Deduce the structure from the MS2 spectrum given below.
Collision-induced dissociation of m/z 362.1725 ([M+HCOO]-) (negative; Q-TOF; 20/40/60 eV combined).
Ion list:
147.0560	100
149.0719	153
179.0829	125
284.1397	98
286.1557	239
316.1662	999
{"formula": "C17H23N3O3", "smiles": "CCc1noc(CC)c1CNC(=O)c1cccc(C(N)CO)c1"}
